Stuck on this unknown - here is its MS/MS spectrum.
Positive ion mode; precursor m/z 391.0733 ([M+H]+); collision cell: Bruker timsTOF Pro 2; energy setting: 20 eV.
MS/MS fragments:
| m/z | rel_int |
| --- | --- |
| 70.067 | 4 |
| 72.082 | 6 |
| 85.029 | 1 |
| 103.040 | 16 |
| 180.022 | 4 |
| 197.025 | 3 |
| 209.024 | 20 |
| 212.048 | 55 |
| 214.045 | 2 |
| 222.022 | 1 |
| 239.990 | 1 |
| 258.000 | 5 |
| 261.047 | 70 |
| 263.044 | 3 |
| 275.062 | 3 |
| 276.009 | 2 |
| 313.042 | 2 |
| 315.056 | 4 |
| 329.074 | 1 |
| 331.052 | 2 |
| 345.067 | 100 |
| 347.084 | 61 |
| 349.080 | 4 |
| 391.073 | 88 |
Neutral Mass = 390.0652
Precursor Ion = C15H20ClN2O6S+
Fragments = 347.084 C14H20ClN2O4S+; 345.067 C14H18ClN2O4S+; 261.047 C10H14ClN2O2S+; 258.000 C10H9ClNO3S+; 212.048 C10H11ClNO2+; 180.022 C9H7ClNO+; 103.040 C4H7O3+; 72.082 C4H10N+
Neutral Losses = CO2 (carbon dioxide) to 347.084; CH2O2 (formic acid (or H2O + CO)) to 345.067
Diagnostic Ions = 70.067 = pyrrolinium (proline/pyrrolidine immonium)
Formula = C15H19ClN2O6S
Rdbe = 7
Groups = carboxylic acid; amide; methoxy; sulfonamide; benzene ring; pyrrolidine; aryl chloride
Smiles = COC(C)(C(=O)O)C(=O)Nc1ccc(Cl)c(S(=O)(=O)N2CCCC2)c1
